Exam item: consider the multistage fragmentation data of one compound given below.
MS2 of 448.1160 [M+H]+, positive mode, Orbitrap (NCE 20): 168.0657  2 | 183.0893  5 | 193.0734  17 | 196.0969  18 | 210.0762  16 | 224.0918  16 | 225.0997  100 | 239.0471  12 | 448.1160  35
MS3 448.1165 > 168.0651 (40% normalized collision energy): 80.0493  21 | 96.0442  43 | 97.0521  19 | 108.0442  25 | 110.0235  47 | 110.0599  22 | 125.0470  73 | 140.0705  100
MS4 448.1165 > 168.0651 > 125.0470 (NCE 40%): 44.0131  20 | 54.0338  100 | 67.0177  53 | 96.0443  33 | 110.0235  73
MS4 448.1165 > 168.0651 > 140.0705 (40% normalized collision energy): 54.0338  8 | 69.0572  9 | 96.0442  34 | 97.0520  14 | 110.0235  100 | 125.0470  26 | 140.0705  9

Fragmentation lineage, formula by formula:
C22H23ClNO7+ -(C14H13ClO4)-> C8H10NO3+ -(C2H3O)-> C6H7NO2+
C22H23ClNO7+ -(C14H13ClO4)-> C8H10NO3+ -(CO)-> C7H10NO2+
1. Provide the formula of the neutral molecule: C22H22ClNO7
2. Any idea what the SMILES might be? C(=O)(COc1cc2oc(=O)c(C)c(C)c2cc1Cl)Nc1cc(OC)c(OC)c(OC)c1
